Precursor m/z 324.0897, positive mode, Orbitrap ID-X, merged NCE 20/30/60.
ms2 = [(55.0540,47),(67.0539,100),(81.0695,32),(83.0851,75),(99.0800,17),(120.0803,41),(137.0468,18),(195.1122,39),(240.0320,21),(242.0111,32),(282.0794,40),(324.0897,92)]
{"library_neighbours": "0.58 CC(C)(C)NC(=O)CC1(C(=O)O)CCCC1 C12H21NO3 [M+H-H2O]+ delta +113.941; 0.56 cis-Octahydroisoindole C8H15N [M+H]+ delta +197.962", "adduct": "[M+H]+", "formula": "C15H17NO5S", "precursor_ion": "C15H18NO5S+", "fragments": "282.0794 C13H16NO4S+; 242.0111 C9H8NO5S+; 240.0320 C10H10NO4S+; 137.0468 C7H7NO2+; 83.0851 C6H11+; 81.0695 C6H9+; 67.0539 C5H7+; 55.0540 C4H7+", "smiles": "c1c(NC(=O)CC2C=CCC2)cc(S(C)(=O)=O)cc1C(=O)O"}
